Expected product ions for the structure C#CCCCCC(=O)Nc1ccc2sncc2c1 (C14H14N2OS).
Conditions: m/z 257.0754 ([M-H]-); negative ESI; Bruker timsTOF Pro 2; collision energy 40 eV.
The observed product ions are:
m/e, RelativeIntensity %, Annotation
115.031, 21, 
117.046, 41, 
147.002, 5, C7H3N2S-
148.011, 65, C7H4N2S-
149.018, 100, C7H5N2S-
157.040, 4, 
174.997, 51, C8H3N2OS-
189.012, 35, C9H5N2OS-
CCS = 165.1
